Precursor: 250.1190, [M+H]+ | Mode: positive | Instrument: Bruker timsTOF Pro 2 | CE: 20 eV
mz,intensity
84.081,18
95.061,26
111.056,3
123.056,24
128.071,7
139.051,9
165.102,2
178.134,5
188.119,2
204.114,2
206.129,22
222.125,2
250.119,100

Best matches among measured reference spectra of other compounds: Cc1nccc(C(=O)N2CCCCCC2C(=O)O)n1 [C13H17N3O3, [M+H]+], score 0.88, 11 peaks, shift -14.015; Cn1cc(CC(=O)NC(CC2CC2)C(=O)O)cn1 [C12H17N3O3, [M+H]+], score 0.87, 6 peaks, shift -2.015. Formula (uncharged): C12H15N3O3. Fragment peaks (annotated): 206.129 C11H16N3O+; 128.071 C6H10NO2+; 123.056 C6H7N2O+; 95.061 C5H7N2+; 84.081 C5H10N+. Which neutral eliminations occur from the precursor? CO2 (carbon dioxide) to 206.129. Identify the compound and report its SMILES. Cc1nccc(C(=O)N2CCCCC2C(=O)O)n1. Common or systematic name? 1-(2-methylpyrimidine-4-carbonyl)piperidine-2-carboxylic acid.
